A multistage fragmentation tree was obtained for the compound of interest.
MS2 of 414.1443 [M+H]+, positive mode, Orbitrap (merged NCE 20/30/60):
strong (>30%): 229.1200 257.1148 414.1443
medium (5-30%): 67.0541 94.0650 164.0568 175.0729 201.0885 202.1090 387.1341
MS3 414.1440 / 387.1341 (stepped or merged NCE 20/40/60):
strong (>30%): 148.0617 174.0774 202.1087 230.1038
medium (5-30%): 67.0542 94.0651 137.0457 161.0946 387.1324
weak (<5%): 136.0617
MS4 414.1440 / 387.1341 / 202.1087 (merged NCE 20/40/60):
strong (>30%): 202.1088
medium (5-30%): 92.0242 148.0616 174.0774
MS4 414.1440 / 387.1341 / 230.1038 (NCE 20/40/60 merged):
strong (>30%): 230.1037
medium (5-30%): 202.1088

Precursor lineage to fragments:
C19H21ClN7O2+, minus CHN gives C18H20ClN6O2+, minus C8H8ClNO2 gives C10H12N5+
{"formula": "C19H20ClN7O2", "smiles": "C(=O)(Nc1cc(Cl)ccc1OC)C1CCCN(c2cc(-n3cncn3)ncn2)C1"}
